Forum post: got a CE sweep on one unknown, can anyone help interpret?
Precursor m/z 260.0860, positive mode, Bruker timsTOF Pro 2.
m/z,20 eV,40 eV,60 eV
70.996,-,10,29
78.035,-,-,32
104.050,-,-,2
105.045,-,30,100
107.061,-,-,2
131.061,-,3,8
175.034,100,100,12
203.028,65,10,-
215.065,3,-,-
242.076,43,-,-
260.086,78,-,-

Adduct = [M+H]+
Formula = C13H13N3OS
Smiles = C=CCNC(=O)Cc1csc(-c2ccccn2)n1
Name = N-(prop-2-en-1-yl)-2-[2-(pyridin-2-yl)-1,3-thiazol-4-yl]acetamide
